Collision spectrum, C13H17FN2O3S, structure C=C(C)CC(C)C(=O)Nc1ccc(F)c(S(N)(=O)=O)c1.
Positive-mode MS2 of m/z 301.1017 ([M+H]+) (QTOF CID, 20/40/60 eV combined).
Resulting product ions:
strong (>30%): 301.102 [C13H18FN2O3S+]
medium (5-30%): 220.114 [C13H15FNO+] 217.009 [C7H6FN2O3S+] 189.013 [C6H6FN2O2S+] 178.067 [C10H9FNO+] 164.051 [C9H7FNO+] 111.081 [C7H11O+] 110.040 [C6H5FN+] 105.045 83.086 [C6H11+]
weak (<5%): 164.087 [C10H11FN+] 150.071 [C9H9FN+] 148.056 [C9H7FN+] 136.056 [C8H7FN+] 83.029 79.029
